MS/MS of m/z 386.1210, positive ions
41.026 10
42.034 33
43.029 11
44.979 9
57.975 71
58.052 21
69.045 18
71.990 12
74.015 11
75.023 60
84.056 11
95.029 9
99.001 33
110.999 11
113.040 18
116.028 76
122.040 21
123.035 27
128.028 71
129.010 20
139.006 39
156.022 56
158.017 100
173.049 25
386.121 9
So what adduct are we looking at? [M+H]+
So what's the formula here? C16H21ClFN5OS
Any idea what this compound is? N-(tert-butyl)-2-({4-[(2-chloro-6-fluorobenzyl)amino]-5-methyl-4H-1,2,4-triazol-3-yl}sulfanyl)acetamide
What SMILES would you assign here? Cc1nnc(SCC(=O)NC(C)(C)C)n1NCc1c(F)cccc1Cl
MS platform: Orbitrap ID-X, MSn scans merged into one pseudo-MS2
Energy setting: NCE 20/40/45/60 merged
